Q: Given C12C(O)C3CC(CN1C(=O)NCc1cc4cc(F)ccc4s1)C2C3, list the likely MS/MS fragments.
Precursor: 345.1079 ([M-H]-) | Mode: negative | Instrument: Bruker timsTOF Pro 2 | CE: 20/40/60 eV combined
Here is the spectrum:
Mass, norm. int., Annotation
119.027, 4, 
151.003, 100, C8H4FS-
165.105, 3, 
175.089, 6, 
193.096, 2, 
206.009, 19, C10H5FNOS-
345.108, 97, C18H18FN2O2S-
Ion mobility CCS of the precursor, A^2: 183.8
